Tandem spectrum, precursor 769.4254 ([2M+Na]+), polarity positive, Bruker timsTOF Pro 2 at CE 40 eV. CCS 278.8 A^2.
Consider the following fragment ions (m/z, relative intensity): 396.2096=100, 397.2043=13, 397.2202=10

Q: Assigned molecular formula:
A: C21H31N3OS
